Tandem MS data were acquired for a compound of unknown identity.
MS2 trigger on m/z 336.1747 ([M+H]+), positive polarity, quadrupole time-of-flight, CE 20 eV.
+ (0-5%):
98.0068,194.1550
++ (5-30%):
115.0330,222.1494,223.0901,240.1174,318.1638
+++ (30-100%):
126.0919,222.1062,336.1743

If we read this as [M+H]+, the neutral should be 336.1747 - 1.0073 = 335.1674 Da.
There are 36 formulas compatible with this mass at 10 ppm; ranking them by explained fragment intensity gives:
C17H25N3O2S +2.0 ppm, 100%
C10H22FN9OS +6.6 ppm, 100%
C15H27FNO4P +3.7 ppm, 99%
C14H23F2N3O4 +5.3 ppm, 99%
Fragment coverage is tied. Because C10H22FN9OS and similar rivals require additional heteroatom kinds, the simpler C17H25N3O2S is chosen (+2.0 ppm; RDBE 7).
Which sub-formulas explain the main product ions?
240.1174 C11H18N3OS+, loss of C6H8O
223.0901 C11H15N2OS+, loss of C6H11NO
222.1062 C11H16N3S+, loss of C6H10O2
126.0919 C7H12NO+, loss of C10H14N2OS
115.0330 C4H7N2S+, loss of C13H19NO2
Fragments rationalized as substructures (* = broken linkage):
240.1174 *NC1CCC(C(=O)NCc2cscn2)CC1
223.0901 *C1CCC(C(=O)NCc2cscn2)CC1
115.0330 *NCc1cscn1
So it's O=C(NCc1cscn1)C1CCC(NC(=O)C2CCCC2)CC1, which fits C17H25N3O2S.
